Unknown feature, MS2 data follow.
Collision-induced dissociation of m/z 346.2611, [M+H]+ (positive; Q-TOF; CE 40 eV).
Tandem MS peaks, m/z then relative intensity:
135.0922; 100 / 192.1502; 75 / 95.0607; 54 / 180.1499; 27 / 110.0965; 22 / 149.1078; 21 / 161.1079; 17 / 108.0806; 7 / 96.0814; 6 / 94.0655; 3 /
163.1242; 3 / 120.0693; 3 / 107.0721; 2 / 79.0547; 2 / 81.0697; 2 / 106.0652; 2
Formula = C19H31N5O
Smiles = c1(C2C(CN(C)C(=O)NC3C=CCCC3)CCCN2C)cnn(C)c1
Name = 1-(cyclohex-2-en-1-yl)-3-methyl-3-{[(2R,3S)-1-methyl-2-(1-methyl-1H-pyrazol-4-yl)piperidin-3-yl]methyl}urea
